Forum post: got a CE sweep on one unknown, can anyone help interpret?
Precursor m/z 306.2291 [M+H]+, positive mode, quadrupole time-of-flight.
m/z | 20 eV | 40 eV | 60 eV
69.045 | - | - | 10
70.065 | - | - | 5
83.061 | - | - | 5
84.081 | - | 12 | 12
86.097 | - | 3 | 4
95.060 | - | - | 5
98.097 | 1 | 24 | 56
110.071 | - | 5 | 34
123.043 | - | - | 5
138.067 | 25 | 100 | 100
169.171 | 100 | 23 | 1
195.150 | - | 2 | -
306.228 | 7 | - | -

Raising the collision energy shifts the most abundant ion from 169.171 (C10H21N2+) to 138.067 (C6H8N3O+).
Formula: C16H27N5O
Smiles: Cc1cc(NC(=O)N2CCC(CN3CCCCC3)C2)nn1C
